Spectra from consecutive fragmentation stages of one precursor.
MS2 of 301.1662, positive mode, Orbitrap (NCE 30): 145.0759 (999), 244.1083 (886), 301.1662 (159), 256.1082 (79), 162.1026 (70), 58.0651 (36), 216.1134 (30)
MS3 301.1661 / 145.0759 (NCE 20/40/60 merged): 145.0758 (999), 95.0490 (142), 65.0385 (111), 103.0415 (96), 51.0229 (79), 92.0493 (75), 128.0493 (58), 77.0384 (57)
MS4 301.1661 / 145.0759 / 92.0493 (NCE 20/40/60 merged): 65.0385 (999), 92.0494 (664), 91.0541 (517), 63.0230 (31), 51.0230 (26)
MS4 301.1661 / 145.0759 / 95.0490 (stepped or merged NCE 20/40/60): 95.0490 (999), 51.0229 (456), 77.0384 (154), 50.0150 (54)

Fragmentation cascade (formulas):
C16H21N4O2+, minus C7H12N2O2 gives C9H9N2+, minus C3H3N gives C6H6N+
1. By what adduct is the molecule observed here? [M+H]+
2. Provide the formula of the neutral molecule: C16H20N4O2
3. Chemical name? 1-ethyl-N-[(1-methyl-1H-1,3-benzodiazol-2-yl)methyl]-5-oxopyrrolidine-3-carboxamide
4. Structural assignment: CCN1CC(C(=O)NCc2nc3ccccc3n2C)CC1=O
